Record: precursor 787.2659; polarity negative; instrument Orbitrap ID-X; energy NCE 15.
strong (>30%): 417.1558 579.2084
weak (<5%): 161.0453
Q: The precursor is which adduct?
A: [M+HCOO]-
Q: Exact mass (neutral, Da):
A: 742.2684
Q: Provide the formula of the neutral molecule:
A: C34H46O18
Q: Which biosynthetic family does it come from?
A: Shikimates and Phenylpropanoids > Lignans > Furofuranoid lignans
Q: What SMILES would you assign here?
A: COc1cc(C2OCC3C(c4cc(OC)c(OC5OC(CO)C(O)C(O)C5O)c(OC)c4)OCC23)cc(OC)c1OC1OC(CO)C(O)C(O)C1O
Q: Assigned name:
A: Liriodendrin
